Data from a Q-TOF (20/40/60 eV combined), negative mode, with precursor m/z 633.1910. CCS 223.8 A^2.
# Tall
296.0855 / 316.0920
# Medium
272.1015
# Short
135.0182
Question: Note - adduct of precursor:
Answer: [2M-H]-
Question: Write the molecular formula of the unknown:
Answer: C13H14F3N3O3
Question: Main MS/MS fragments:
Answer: 316.0920 C13H13F3N3O3-; 296.0855 C13H12F2N3O3-; 272.1015 C12H13F3N3O-
Question: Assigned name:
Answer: rac-(3aR,6aS)-1-[4-(trifluoromethyl)-1H-pyrazole-5-carbonyl]-octahydrocyclopenta[b]pyrrole-3a-carboxylic acid
Question: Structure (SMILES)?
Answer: O=C(c1[nH]ncc1C(F)(F)F)N1CCC2(C(=O)O)CCCC12
